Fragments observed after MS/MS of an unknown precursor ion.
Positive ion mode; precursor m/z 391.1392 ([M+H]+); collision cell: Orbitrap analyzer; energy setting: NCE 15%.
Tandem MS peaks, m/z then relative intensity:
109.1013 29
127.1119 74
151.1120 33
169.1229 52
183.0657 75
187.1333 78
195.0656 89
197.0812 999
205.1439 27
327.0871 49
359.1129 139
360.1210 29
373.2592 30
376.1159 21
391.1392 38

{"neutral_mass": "390.1315", "precursor_ion": "C20H23O8+", "fragments": "359.1129 C19H19O7+; 197.0812 C10H13O4+; 195.0656 C10H11O4+; 183.0657 C9H11O4+; 169.1229 C10H17O2+", "neutral_losses": "CH4O (methanol) to 359.1129", "formula": "C20H22O8", "rdbe": "10", "class": "Isoflavanquinones", "np_class": "Shikimates and Phenylpropanoids > Lignans", "groups": "ketone, methoxy, benzene ring", "smiles": "COC1=C(OC)C(=O)C(C2COc3c(cc(OC)c(OC)c3OC)C2)=CC1=O", "name": "Abruquinone b", "main_genus": "Abrus"}
